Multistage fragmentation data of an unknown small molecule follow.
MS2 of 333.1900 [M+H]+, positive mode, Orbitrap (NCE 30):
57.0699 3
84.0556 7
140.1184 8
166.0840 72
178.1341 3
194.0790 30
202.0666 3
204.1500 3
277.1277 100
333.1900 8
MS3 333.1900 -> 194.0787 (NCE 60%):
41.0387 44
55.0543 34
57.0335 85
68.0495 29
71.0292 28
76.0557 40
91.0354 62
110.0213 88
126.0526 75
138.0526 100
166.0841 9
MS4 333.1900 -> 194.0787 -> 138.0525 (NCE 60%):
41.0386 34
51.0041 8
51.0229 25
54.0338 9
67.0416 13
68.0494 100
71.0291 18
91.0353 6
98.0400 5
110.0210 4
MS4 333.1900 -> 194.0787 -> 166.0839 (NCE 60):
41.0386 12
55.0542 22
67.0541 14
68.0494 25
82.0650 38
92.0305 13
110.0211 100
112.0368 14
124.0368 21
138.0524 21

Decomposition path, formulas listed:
C15H24F3N4O+ -(C7H13N3)-> C8H11F3NO+ -(C3H4O)-> C5H7F3N+
C15H24F3N4O+ -(C7H13N3)-> C8H11F3NO+ -(CO)-> C7H11F3N+
{"formula": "C15H23F3N4O", "smiles": "c1c(NC(=O)C2CCCN(CC(F)(F)F)C2)cnn1C(C)(C)C"}
